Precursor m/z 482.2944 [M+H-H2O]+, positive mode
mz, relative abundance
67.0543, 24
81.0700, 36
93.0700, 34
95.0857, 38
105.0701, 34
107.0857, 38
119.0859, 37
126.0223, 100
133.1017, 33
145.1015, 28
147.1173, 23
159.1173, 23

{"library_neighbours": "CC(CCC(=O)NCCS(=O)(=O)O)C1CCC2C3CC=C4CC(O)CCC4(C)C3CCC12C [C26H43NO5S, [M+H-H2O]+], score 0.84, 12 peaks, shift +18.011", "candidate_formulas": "C26H45NO6S (+1.9 ppm), C27H38FN5O3 (+3.6 ppm), C23H49NO6S2 (-4.9 ppm); 54 CHNOPSFCl formulas within 5 ppm", "formula": "C26H45NO6S", "precursor_ion": "C26H44NO5S+", "groups": "amide, alcohol, sulfonic acid, steroid-type tetracycle", "smiles": "CC(CCC(=O)NCCS(=O)(=O)O)C1CCC2C3C(O)CC4CC(O)CCC4(C)C3CCC12C", "main_family": "Hominidae", "instrument": "Orbitrap ID-X", "collision_energy": "NCE 60"}
